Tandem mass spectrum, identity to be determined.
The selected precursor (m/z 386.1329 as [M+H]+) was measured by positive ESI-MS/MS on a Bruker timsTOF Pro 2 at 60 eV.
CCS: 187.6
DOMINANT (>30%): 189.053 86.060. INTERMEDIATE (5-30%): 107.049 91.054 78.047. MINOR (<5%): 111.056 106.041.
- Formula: C17H18F3N3O4
- Connectivity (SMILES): Cc1nc(C2COCCN2C(=O)Cc2cccc(OCC(F)(F)F)c2)no1
